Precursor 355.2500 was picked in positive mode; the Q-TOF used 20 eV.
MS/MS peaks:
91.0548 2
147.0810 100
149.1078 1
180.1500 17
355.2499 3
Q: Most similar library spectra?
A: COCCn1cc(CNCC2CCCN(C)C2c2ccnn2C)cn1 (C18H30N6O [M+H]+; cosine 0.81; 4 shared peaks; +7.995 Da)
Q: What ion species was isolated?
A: [M+H]+
Q: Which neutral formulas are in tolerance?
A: C21H30N4O (+2.2 ppm), C19H35N2O2P (-2.5 ppm), C16H30F4N4 (+5.8 ppm); 22 CHNOPSFCl formulas within 10 ppm
Q: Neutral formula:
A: C21H30N4O
Q: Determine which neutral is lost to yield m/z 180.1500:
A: C11H13NO
Q: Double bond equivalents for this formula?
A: 9
Q: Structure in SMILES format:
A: COc1ccccc1C=CCNCC1CCCN(C)C1c1ccnn1C
